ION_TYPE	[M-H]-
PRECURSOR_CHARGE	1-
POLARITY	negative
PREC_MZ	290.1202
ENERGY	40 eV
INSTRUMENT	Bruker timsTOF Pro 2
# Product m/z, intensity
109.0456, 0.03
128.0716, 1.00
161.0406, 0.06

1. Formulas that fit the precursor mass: C16H18FNO3 (+1.4 ppm), C11H22ClN5S (-3.3 ppm), C10H20F3NO5 (-6.5 ppm); 22 CHNOPSFCl formulas within 10 ppm
2. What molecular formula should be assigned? C16H18FNO3
3. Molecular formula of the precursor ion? C16H17FNO3-
4. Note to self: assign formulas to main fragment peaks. 161.0406 C10H6FO-, 128.0716 C6H10NO2-
5. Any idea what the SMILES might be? O=C(O)C1CCCCN1C(=O)CC=Cc1cccc(F)c1
